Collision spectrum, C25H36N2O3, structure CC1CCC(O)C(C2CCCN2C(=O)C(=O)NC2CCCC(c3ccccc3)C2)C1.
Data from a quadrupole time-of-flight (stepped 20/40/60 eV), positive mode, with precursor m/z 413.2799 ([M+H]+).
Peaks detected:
m/z,intensidade
81.0708,21
91.0547,60
93.0703,21
107.0861,15
149.1332,100
166.1597,37
395.2698,75
413.2804,52
